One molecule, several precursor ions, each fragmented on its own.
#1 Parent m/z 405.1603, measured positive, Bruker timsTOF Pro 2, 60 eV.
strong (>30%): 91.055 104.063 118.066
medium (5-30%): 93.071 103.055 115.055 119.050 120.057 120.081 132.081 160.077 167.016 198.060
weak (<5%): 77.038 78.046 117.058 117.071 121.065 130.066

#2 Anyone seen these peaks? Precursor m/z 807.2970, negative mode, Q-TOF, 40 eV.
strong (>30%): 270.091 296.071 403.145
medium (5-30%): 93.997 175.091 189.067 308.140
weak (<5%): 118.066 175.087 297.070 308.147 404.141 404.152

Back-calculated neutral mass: 404.1530 from 405.1603 as [M+H]+, 404.1521 from 807.2970 as [2M-H]-.
FORMULA: C19H24N4O4S
FRAGMENTS: from the [2M-H]- precursor, 403.145 C19H23N4O4S-; 296.071 C12H14N3O4S-; 270.091 C11H16N3O3S-; 189.067 C10H9N2O2-; 93.997 CH4NO2S-
SMILES: CNS(=O)(=O)Cc1ccc(CNC(=O)CNC(=O)NCc2ccccc2)cc1
